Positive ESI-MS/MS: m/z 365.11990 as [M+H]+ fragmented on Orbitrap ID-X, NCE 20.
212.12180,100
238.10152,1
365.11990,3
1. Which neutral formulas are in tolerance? C17H27Cl2O2P (+0.1 ppm), C17H21ClN4OS (+0.4 ppm), C20H14F2N4O (-2.6 ppm), C12H16ClF3N8 (-3.4 ppm); 59 CHNOPSFCl formulas within 5 ppm
2. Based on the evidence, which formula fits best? C17H21ClN4OS
3. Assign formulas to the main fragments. 212.12180 C10H18N3S+
4. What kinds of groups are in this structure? tertiary amine; urea; benzene ring; thiazole; aryl chloride
5. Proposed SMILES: Cc1nc(CN2CCCN(C(=O)Nc3cccc(Cl)c3)CC2)cs1
